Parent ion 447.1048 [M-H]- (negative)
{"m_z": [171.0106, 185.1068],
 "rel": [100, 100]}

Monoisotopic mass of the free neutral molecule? 448.1127
Give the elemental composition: C21H24N2O5S2
Candidate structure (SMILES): COc1ccc(S(=O)(=O)C2CS(=O)(=O)CC2NCCc2c[nH]c3ccccc23)cc1
Instrument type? Orbitrap ID-X
CE: NCE 30%
